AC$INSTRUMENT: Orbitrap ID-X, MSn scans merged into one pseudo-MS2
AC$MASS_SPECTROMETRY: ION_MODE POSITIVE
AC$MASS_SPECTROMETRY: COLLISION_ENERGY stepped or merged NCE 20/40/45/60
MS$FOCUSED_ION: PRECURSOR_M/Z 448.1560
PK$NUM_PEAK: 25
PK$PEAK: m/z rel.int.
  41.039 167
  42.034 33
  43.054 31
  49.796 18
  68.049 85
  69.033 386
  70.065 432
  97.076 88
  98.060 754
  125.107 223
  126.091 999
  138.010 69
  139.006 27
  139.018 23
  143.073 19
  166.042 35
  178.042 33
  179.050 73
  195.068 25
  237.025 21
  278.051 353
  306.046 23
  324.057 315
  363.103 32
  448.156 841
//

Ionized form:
[M+H]+
Formula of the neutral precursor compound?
C21H26ClN5O2S
Groups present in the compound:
amide; lactam; aniline nitrogen; benzene ring; piperazine; thiazole; aryl chloride
Best-matching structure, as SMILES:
O=C(NCCCN1CCCC1=O)c1csc(N2CCN(c3ccc(Cl)cc3)CC2)n1
